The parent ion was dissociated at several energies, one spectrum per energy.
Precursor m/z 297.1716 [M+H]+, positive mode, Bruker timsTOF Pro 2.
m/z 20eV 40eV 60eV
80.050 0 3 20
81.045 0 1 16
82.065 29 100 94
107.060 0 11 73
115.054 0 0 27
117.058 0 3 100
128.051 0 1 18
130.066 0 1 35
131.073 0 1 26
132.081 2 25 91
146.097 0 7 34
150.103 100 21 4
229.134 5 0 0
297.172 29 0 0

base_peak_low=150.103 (C8H12N3+); base_peak_high=117.058 (C8H7N+)
Fragments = 150.103 C8H12N3+; 146.097 C10H12N+; 132.081 C9H10N+; 131.073 C9H9N+; 130.066 C9H8N+; 128.051 C9H6N+; 117.058 C8H7N+; 107.060 C6H7N2+
Formula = C17H20N4O
Smiles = CC(C(=O)N1CCc2ccccc21)N1CC(n2cccn2)C1
